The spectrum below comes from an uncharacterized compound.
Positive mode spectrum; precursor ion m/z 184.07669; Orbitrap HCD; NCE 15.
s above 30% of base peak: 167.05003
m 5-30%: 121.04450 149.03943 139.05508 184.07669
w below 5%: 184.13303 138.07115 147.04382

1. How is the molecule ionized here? [M+H]+
2. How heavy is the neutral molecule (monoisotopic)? 183.0696
3. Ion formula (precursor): C9H11FNO2+
4. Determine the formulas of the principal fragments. 167.05003 C9H8FO2+; 149.03943 C9H6FO+; 121.04450 C8H6F+
5. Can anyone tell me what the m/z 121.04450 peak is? C8H6F+
6. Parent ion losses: H3N (ammonia) to 167.05003
7. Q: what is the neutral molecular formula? C9H10FNO2
8. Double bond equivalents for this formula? 5
9. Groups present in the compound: carboxylic acid; primary amine; benzene ring; aryl fluoride
10. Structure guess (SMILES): CC(N)(C(=O)O)c1ccccc1F
